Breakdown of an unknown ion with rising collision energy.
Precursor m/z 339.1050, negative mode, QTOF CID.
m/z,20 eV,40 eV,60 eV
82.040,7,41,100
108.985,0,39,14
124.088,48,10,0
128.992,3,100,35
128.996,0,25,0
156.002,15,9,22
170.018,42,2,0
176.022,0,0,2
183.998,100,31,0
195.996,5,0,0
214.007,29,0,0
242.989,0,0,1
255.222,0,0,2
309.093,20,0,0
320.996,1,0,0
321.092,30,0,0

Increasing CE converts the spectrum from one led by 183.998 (C8H4ClFNO-) to one led by 82.040 (C3H4N3-).
Adduct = [M-H]-
Fragments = 321.092 C15H15ClFN4O-; 309.093 C14H15ClFN4O-; 214.007 C9H6ClFNO2-; 183.998 C8H4ClFNO-; 170.018 C8H6ClFN-; 156.002 C7H4ClFN-; 128.992 C6H3ClF-; 124.088 C6H10N3-
Formula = C15H18ClFN4O2
Smiles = CCCn1nccc1NC(=O)NC(CO)c1ccc(Cl)c(F)c1
